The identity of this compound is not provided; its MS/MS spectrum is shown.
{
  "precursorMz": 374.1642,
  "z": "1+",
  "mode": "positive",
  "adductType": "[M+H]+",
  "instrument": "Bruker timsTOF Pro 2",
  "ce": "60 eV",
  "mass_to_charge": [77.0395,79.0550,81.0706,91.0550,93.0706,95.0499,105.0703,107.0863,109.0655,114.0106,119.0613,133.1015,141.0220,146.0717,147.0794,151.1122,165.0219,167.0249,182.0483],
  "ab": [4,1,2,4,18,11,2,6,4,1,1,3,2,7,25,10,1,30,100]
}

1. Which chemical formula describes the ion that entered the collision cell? C20H25ClN3O2+
2. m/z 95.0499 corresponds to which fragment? C6H7O+
3. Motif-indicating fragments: 77.0395 = phenyl
4. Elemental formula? C20H24ClN3O2
5. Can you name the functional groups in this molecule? amide; alcohol; benzene ring; imidazole; aryl chloride
6. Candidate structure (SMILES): Cn1c(NC(=O)CC23CC4CC(CC(O)(C4)C2)C3)nc2cc(Cl)ccc21
